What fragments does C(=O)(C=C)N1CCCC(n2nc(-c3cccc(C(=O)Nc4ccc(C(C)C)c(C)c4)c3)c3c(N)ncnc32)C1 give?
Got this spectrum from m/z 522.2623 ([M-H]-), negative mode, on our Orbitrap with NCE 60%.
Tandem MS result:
385.177:16[C22H21N6O-] 383.161:3[C22H19N6O-] 358.165:77 347.161:5 293.151:3[C16H17N6-] 210.078:100[C11H8N5-] 209.070:6[C11H7N5-] 208.062:5[C11H6N5-] 183.067:38[C10H7N4-] 168.057:2 140.051:4[C10H6N-]
